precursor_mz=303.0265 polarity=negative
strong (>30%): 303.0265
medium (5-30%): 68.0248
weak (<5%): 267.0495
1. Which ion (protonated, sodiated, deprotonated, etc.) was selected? [M-H]-
2. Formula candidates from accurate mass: C11H8ClF3N4O (-0.3 ppm), C14H12N2O2S2 (-0.8 ppm), C7H14Cl2N4O5 (-1.1 ppm), C9H4F4N6O2 (+1.9 ppm); 39 CHNOPSFCl formulas within 5 ppm
3. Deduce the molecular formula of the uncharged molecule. C11H8ClF3N4O
4. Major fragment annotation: 68.0248 C2H2N3-
5. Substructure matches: amide; benzene ring; trifluoromethyl
6. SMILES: O=C(CCl)Nc1cc(C(F)(F)F)ccc1-n1cncn1
7. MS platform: Orbitrap ID-X
8. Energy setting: NCE 20
